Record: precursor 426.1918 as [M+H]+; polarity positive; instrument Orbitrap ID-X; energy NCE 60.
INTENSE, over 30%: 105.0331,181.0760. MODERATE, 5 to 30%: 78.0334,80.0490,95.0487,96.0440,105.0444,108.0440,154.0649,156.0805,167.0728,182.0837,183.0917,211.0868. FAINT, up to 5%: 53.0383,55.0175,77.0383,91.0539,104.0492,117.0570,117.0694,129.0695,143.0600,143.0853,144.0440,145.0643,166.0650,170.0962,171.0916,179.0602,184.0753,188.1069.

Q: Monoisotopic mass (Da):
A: 425.1852
Q: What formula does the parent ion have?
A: C25H24N5O2+
Q: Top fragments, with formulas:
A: 156.0805 C11H10N+; 154.0649 C11H8N+; 105.0331 C7H5O+; 95.0487 C6H7O+; 80.0490 C5H6N+
Q: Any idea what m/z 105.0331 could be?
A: C7H5O+
Q: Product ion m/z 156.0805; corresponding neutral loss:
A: C14H14N4O2
Q: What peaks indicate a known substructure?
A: 105.0331 = benzoyl; 77.0383 = phenyl
Q: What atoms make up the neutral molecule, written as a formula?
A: C25H23N5O2
Q: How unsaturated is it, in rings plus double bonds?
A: 17
Q: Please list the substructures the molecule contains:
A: amide; ketone; benzene ring; piperidine
Q: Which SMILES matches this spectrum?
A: O=C(c1ccccc1)C1CCN(C(=O)c2nnn(-c3ccccc3)c2-n2cccc2)CC1
